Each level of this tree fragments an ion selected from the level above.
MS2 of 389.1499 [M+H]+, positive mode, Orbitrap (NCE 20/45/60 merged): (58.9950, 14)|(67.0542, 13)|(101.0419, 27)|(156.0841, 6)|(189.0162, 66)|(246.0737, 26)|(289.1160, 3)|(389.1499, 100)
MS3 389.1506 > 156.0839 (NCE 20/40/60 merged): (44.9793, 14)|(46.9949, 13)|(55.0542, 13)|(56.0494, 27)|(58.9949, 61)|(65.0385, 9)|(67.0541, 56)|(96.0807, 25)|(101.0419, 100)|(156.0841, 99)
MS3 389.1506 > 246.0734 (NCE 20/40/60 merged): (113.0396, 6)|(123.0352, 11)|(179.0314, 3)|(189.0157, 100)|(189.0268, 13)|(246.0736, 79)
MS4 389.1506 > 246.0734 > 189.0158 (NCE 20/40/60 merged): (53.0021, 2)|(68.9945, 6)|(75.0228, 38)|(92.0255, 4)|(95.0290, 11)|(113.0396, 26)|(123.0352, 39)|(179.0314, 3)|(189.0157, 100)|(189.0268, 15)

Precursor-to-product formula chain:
C18H24F3N2O2S+ -(C10H10F3NO2)-> C8H14NS+
C18H24F3N2O2S+ -(C7H13NS)-> C11H11F3NO2+ -(C3H7N)-> C8H4F3O2+
formula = C18H23F3N2O2S
smiles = C1CCN(C2CCSCC2)CCN1C(=O)c1ccc(OC(F)(F)F)cc1
